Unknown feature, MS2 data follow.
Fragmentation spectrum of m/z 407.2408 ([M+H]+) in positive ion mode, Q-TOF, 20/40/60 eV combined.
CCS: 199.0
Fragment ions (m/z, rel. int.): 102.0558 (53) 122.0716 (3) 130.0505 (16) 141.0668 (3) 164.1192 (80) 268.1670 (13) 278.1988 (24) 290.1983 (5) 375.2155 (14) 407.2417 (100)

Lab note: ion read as [M+H]+, so M = 407.2408 - 1.0073 = 406.2335 Da.
We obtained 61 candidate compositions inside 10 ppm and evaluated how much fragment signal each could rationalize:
C16H31FN6O5 -1.2 ppm, 100%
C19H30N6O4 +1.6 ppm, 100%
C17H35N4O5P -2.4 ppm, 100%
C13H31N10O3P +4.2 ppm, 100%
Result: C19H30N6O4 (+1.6 ppm, RDBE 8). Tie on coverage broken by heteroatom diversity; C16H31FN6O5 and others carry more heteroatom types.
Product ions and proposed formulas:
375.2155 C18H27N6O3+, loss of methanol (CH4O)
290.1983 C15H24N5O+, loss of C4H7NO3
278.1988 C14H24N5O+, loss of C5H7NO3
268.1670 C13H22N3O3+, loss of C6H9N3O
164.1192 C9H14N3+, loss of C10H17N3O4
130.0505 C5H8NO3+, loss of C14H23N5O
102.0558 C4H8NO2+, loss of C15H23N5O2
Here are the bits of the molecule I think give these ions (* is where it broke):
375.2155 *C(=O)N(C)CC(=O)N1CCN(C2CCCN(c3cc(C)nn3C)C2=O)CC1
278.1988 *N1CCN(C2CCCN(c3cc(C)nn3C)C2=O)CC1
268.1670 *CCCC(*)N1CCN(C(=O)CN(C)C(=O)OC)CC1
130.0505 *C(=O)CN(C)C(=O)OC
We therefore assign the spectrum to O=C1C(N2CCN(C(=O)CN(C)C(=O)OC)CC2)CCCN1c1cc(C)nn1C, a compound of formula C19H30N6O4.
